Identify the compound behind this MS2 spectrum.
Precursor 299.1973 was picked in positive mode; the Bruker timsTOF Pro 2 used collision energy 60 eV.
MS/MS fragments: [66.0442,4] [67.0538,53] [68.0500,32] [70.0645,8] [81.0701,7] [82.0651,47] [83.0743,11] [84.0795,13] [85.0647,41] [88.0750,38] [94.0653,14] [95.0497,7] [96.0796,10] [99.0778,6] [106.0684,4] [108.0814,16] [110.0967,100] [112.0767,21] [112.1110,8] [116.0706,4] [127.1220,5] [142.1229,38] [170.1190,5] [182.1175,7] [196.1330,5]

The [M+H]+ assignment implies a neutral mass of 299.1973 - 1.0073 = 298.1900 Da.
Candidate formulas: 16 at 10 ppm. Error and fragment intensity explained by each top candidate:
C16H22N6 -1.9 ppm, 87%
C15H26N2O4 +2.6 ppm, 97%
C13H23FN6O -5.7 ppm, 96%
C15H27ClN4 -8.1 ppm, 87%
Result: C15H26N2O4 (+2.6 ppm, RDBE 4). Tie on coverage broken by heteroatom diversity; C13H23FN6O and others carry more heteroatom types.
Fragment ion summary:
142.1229 C8H16NO+, loss of C7H11NO3
110.0967 C7H12N+, loss of C8H15NO4
85.0647 C5H9O+, loss of C10H18N2O3
82.0651 C5H8N+, loss of C10H19NO4
67.0538 C5H7+, loss of C10H20N2O4
Portions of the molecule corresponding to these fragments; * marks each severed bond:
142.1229 *C(=O)C(C)N1CCC(*)CC1
110.0967 *C1CCN(C(*)C)CC1
85.0647 *C1CCOCC1
82.0651 *C1CCN(*)CC1
Assigned: methyl 2-[4-(oxane-4-amido)piperidin-1-yl]propanoate / C15H26N2O4 / C(C)(C(=O)OC)N1CCC(NC(=O)C2CCOCC2)CC1
